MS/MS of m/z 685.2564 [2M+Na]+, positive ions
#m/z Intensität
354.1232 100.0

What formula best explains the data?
C17H18FN3O3
Instrument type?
Bruker timsTOF Pro 2
CE:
40 eV
Collision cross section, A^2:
245.9
